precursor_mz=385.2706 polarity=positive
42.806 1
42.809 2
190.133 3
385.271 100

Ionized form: [M+H]+
What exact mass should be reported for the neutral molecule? 384.2638
Chemical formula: C21H32N6O
How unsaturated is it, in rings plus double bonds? 9
Structure, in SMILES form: c1nc(CC)cc(N2CCCC(Nc3cc(COC)nc(C(C)(C)C)n3)C2)n1
Instrument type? Orbitrap ID-X
CE: NCE 20%
